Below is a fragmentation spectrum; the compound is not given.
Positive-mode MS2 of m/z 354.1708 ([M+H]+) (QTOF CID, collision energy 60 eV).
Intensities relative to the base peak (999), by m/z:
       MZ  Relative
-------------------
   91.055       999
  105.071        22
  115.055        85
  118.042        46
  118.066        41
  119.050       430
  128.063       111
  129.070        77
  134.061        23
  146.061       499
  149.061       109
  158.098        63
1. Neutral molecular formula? C21H23NO4
2. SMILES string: COCc1ccccc1C(=O)N1CCC(C(=O)O)(c2ccccc2)CC1
